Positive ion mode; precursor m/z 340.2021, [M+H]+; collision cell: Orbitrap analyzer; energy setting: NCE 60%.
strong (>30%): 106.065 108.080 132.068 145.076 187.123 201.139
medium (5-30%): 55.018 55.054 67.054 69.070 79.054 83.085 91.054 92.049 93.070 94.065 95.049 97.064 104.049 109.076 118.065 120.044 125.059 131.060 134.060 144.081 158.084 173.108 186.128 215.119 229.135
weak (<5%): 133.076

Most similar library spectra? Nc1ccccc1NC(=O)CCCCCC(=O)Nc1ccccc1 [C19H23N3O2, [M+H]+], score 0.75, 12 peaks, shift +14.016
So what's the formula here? C20H25N3O2
Give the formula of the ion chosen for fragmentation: C20H26N3O2+
